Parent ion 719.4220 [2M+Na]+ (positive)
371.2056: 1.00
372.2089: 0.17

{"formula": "C18H28N4O3", "fragments": "371.2056 C18H28N4NaO3+", "instrument": "Bruker timsTOF Pro 2", "collision_energy": "60 eV", "ccs": "275.9"}
